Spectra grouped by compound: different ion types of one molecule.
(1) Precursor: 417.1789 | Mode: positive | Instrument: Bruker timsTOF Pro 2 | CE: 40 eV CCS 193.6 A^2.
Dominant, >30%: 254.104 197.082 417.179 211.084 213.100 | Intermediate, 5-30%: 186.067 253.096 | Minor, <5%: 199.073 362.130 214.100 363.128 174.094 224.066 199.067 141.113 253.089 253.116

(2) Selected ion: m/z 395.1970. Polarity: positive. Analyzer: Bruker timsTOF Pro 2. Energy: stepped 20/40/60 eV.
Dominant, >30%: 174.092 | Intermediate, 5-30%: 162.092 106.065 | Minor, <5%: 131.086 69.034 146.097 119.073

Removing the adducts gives 394.1897 from 417.1789 as [M+Na]+; 394.1897 from 395.1970 as [M+H]+.
- Molecular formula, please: C23H26N2O4
- Interpreted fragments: from the [M+H]+ precursor, 174.092 C11H12NO+, 162.092 C10H12NO+, 131.086 C10H11+, 106.065 C7H8N+
- Translate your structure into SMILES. CC1(C)Cc2cccc(OCC(=O)NCc3ccc(N4CCCC4=O)cc3)c2O1
